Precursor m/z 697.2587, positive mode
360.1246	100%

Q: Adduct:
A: [2M+Na]+
Q: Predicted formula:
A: C17H23NO4S
Q: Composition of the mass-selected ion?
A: C34H46N2NaO8S2+
Q: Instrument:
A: Bruker timsTOF Pro 2
Q: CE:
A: 20/40/60 eV combined
Q: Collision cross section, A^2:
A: 269.6
